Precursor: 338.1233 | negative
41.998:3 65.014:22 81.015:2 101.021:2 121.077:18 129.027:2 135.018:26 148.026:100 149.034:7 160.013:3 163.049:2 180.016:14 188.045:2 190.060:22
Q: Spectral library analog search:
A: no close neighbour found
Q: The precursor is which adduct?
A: [M-H]-
Q: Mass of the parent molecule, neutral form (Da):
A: 339.1307
Q: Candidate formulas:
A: C15H16F3N5O (-0.3 ppm), C14H27Cl2N3S (+0.9 ppm), C15H24F3NS2 (+1.0 ppm), C12H23ClFN5OS (+2.9 ppm), C12H17F4N5O2 (-3.7 ppm); 24 CHNOPSFCl formulas within 5 ppm
Q: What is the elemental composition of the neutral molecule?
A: C15H16F3N5O
Q: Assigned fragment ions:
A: 190.060 C7H7F3N3-; 135.018 C4H2F3N2-; 65.014 C3HN2-
Q: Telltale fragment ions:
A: 41.998 = cyanate
Q: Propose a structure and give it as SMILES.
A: c1(C)cc(NC(=O)N2CCn3nc(C(F)(F)F)cc3C2)cc(C)n1
Q: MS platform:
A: Orbitrap ID-X
Q: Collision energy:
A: NCE 60
